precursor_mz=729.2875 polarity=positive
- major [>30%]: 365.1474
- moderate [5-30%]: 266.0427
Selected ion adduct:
[2M+H]+
What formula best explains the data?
C19H19F3N2O2
Can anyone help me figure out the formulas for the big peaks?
365.1474 C19H20F3N2O2+; 266.0427 C13H7F3NO2+
What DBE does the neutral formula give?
10
Report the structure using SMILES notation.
O=C(c1ccc(Oc2ccc(C(F)(F)F)cn2)cc1)N1CCCCCC1
Best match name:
1-(4-{[5-(trifluoromethyl)pyridin-2-yl]oxy}benzoyl)azepane
Instrument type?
Bruker timsTOF Pro 2
Energy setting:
20/40/60 eV combined
Collision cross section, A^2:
264.2
